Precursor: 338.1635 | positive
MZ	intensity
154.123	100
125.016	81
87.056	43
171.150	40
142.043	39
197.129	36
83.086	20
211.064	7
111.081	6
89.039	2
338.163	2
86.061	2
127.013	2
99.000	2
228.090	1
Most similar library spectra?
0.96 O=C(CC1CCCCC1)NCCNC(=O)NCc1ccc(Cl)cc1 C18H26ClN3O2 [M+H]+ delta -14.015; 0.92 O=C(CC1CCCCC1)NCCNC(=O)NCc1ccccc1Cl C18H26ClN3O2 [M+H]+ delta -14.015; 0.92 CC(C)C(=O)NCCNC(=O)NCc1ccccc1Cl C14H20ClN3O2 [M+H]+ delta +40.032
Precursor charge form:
[M+H]+
Formulas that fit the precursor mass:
C10H23F4N5OS (+0.8 ppm), C17H24ClN3O2 (+1.5 ppm), C15H29ClNO3P (-3.4 ppm), C13H28N3O3PS (-7.9 ppm), C14H25ClF5N (-9.9 ppm); 38 CHNOPSFCl formulas within 10 ppm
Which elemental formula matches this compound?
C17H24ClN3O2
Precursor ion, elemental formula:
C17H25ClN3O2+
Major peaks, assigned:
211.064 C10H12ClN2O+; 197.129 C10H17N2O2+; 171.150 C9H19N2O+; 154.123 C9H16NO+; 142.043 C7H9ClN+; 125.016 C7H6Cl+; 87.056 C3H7N2O+; 83.086 C6H11+
Substructure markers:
125.016 = chlorobenzyl
What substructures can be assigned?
amide; urea; benzene ring; aryl chloride
What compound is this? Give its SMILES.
O=C(CC1CCCC1)NCCNC(=O)NCc1ccccc1Cl
Compound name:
N-[2-({[(2-chlorophenyl)methyl]carbamoyl}amino)ethyl]-2-cyclopentylacetamide
Instrument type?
Bruker timsTOF Pro 2
CE:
20/40/60 eV combined
Collision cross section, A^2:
186.9
